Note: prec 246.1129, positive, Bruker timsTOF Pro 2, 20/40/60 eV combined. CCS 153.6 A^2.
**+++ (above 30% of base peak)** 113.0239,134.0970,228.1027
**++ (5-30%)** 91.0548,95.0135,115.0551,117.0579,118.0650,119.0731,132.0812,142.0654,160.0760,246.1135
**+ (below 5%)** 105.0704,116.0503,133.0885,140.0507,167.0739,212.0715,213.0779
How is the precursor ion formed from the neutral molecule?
[M+H]+
Best-fit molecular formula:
C14H15NO3
Which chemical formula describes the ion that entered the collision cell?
C14H16NO3+
Can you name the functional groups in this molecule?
carboxylic acid, amide, benzene ring
What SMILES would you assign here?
Cc1ccc2c(c1)N(C(=O)C1(C(=O)O)CC1)CC2
